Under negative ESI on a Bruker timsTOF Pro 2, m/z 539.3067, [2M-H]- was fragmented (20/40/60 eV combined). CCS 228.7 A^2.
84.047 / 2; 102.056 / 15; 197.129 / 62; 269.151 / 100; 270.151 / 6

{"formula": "C13H22N2O4", "name": "3-[N,3-dimethyl-2-(2-oxopyrrolidin-1-yl)butanamido]propanoic acid", "smiles": "CC(C)C(C(=O)N(C)CCC(=O)O)N1CCCC1=O"}
